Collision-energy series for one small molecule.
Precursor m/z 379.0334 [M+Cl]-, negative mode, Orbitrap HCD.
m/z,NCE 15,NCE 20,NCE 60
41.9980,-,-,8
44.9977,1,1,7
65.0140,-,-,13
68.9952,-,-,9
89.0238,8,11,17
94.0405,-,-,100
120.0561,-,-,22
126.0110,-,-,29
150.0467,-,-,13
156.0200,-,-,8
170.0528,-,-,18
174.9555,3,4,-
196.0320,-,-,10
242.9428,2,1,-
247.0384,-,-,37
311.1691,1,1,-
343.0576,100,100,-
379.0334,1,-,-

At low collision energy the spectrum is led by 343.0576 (C14H11ClF3N4O-); at high energy, 94.0405 (C4H4N3-) takes over.
1. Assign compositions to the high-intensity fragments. 343.0576 C14H11ClF3N4O-, 170.0528 C7H6F2N3-, 150.0467 C7H5FN3-, 120.0561 C6H6N3-, 94.0405 C4H4N3-, 65.0140 C3HN2-
2. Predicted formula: C14H12ClF3N4O
3. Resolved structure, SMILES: O=C(Nc1ccc(Cl)cc1)c1cnn2c1NCCC2C(F)(F)F
